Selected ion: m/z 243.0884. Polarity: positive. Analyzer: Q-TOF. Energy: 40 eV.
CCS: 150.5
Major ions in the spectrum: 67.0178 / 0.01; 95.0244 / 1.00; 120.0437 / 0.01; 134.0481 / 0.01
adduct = [M+H]+
candidate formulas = C9H11FN4O3 (-1.6 ppm), C12H10N4O2 (+3.1 ppm), C10H15N2O3P (-3.7 ppm), C7H16FN2O4P (-8.5 ppm), C8H16ClFN2O3 (-9.2 ppm); 18 CHNOPSFCl formulas within 10 ppm
formula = C12H10N4O2
rdbe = 10
smiles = COc1ccccc1-c1noc(-c2ccn[nH]2)n1
